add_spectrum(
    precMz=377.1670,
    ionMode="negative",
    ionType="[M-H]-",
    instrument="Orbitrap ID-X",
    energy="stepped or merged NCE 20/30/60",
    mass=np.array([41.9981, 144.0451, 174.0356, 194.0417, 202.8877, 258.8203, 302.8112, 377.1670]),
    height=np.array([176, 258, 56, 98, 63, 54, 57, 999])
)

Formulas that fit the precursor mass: C14H26N4O8 (-2.1 ppm), C20H24F2N2O3 (-3.2 ppm), C18H26N4O3S (+4.5 ppm); 37 CHNOPSFCl formulas within 5 ppm
Assigned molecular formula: C20H24F2N2O3
Do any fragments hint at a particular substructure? 41.9981 = cyanate
Q: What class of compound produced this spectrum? Organoheterocyclic compounds > Quinolines and derivatives > Quinoline carboxamides
Molecular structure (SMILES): CC(C)(O)C1CCC(NC(=O)c2cnc3cc(OC(F)F)ccc3c2)CC1
Proposed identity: HPGDS inhibitor 2
